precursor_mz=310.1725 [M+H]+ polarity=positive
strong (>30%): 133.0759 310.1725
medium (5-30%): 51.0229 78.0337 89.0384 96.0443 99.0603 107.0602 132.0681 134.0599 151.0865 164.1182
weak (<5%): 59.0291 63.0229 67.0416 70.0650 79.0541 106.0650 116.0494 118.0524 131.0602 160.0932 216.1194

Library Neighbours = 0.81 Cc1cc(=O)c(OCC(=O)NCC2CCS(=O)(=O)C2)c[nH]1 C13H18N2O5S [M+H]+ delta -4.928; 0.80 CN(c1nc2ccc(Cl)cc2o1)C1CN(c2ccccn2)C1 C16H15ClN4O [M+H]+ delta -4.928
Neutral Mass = 309.1653
Candidate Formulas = C16H21F2N3O (-0.1 ppm), C10H23N5O6 (+1.3 ppm), C11H27N5OS2 (-1.5 ppm), C13H22F3N3O2 (-3.8 ppm), C11H21F6N3 (+4.1 ppm); 11 CHNOPSFCl formulas within 5 ppm
Formula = C16H21F2N3O
Fragments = 151.0865 C8H11N2O+, 133.0759 C8H9N2+, 96.0443 C5H6NO+, 78.0337 C5H4N+, 51.0229 C4H3+
Groups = amide; pyridine
Smiles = CN(C(=O)C1CCC(F)(F)CC1)C1CN(c2ccccn2)C1
Instrument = Orbitrap ID-X, MSn scans merged into one pseudo-MS2
Collision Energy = NCE 20/40/45/60 merged
